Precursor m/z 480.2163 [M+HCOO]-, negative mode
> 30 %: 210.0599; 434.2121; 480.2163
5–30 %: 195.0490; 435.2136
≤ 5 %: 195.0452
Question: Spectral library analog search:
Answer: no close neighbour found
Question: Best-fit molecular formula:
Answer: C22H33N3O4S
Question: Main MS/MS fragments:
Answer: 434.2121 C22H32N3O4S-, 210.0599 C10H12NO2S-, 195.0490 C10H11O2S-
Question: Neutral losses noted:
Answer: CH2O2 (formic acid from the adduct) to 434.2121
Question: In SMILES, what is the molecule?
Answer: O=C(NCCN1CCOCC1)C1CCN(S(=O)(=O)c2ccc3c(c2)CCCC3)CC1
Question: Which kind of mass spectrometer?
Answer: Bruker timsTOF Pro 2
Question: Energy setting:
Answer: stepped 20/40/60 eV
Question: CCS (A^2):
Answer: 211.6
